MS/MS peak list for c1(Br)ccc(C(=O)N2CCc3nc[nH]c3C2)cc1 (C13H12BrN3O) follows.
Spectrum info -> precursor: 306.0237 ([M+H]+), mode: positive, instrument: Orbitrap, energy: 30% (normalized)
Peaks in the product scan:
80.049|5 = C5H6N+
95.060|5 = C5H7N2+
107.060|100 = C6H7N2+
122.071|2 = C6H8N3+
182.944|97 = C7H4BrO+
199.971|17 = C7H7BrNO+
288.013|11 = C13H11BrN3+
306.024|29 = C13H13BrN3O+
